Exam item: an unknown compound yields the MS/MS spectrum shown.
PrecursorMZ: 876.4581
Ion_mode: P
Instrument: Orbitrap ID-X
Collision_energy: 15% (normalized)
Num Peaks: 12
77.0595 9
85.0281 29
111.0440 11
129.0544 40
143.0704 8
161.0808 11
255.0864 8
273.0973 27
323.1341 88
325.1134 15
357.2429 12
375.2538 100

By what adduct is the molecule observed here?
[M+NH4]+
Q: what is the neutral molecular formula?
C42H66O18
Common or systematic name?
Thevetin B
Inferred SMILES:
COC1C(O)C(OC2CCC3(C)C(CCC4C3CCC3(C)C(C5=CC(=O)OC5)CCC43O)C2)OC(C)C1OC1OC(COC2OC(CO)C(O)C(O)C2O)C(O)C(O)C1O
Isolated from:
Thevetia peruviana, Thevetia neriifolia, Cerbera manghas and 2 more
